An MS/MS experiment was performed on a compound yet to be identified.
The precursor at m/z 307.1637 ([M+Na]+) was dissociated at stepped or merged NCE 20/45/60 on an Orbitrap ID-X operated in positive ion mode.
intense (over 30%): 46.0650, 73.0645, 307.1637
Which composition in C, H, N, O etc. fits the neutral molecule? C14H24N2O4
Compound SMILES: CC(O)(CO)CNC(=O)C1CCCN(C(=O)C2CC2)C1
